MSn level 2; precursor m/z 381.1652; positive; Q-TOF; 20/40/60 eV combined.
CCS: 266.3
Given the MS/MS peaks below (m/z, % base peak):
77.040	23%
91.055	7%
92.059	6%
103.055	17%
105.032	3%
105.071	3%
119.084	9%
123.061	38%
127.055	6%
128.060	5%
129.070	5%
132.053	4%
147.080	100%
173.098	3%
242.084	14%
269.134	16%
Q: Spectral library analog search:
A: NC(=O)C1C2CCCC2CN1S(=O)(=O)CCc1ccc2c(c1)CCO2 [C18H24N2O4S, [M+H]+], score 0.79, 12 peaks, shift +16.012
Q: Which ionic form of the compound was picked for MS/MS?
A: [M+NH4]+
Q: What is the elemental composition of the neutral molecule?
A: C19H22FNO3S
Q: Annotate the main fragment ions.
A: 242.084 C11H16NO3S+; 147.080 C10H11O+; 123.061 C8H8F+
Q: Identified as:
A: 2-(2,3-dihydro-1-benzofuran-5-yl)-N-[1-(2-fluorophenyl)ethyl]-N-methylethane-1-sulfonamide
Q: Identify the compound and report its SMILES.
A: CC(c1ccccc1F)N(C)S(=O)(=O)CCc1ccc2c(c1)CCO2
